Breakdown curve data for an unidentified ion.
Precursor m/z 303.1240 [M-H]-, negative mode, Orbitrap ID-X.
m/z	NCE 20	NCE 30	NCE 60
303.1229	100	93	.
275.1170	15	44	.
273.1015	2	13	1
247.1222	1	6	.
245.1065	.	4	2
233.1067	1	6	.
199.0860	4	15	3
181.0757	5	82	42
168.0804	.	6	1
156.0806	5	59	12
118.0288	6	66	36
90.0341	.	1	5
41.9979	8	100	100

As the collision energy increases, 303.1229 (C18H15N4O-) gives way to 41.9979 (CNO-) as the dominant ion.
Annotated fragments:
199.0860 C12H11N2O-; 181.0757 C12H9N2-; 156.0806 C11H10N-; 41.9979 CNO-
Which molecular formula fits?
C18H16N4O
Chemical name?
2,6-dimethyl-N'-(3-pyridinylmethylene)-3-quinolinecarbohydrazide
Best-matching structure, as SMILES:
Cc1ccc2nc(C)c(C(=O)NN=Cc3cccnc3)cc2c1
